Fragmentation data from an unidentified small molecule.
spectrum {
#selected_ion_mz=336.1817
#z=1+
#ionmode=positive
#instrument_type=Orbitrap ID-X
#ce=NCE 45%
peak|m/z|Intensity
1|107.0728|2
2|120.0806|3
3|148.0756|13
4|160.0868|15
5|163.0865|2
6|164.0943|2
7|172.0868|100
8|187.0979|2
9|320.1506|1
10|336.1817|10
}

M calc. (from [M+H]+): 336.1817 - 1.0073 = 335.1744 Da
Mass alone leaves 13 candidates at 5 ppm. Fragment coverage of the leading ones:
C19H21N5O -0.6 ppm, 100%
C11H23ClFN9 -1.4 ppm, 16%
C16H22FN5O2 -4.0 ppm, 100%
C8H24ClF2N9O -4.8 ppm, 74%
Tie-break: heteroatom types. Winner C19H21N5O (-0.6 ppm, RDBE 12); runner-up C16H22FN5O2 needs more element kinds.
Diagnostic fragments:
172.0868 C10H10N3+, loss of C9H12N2O
160.0868 C9H10N3+, loss of C10H12N2O
148.0756 C9H10NO+, loss of C10H12N4
Fragment-to-structure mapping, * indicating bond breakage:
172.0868 *Cc1cc(-c2cccnc2)nn1C
160.0868 *c1cc(-c2cccnc2)nn1C
148.0756 *C(=O)c1cccc(N(C)C)c1
Compound: CN(C)c1cccc(C(=O)NCc2cc(-c3cccnc3)nn2C)c1; Formula: C19H21N5O
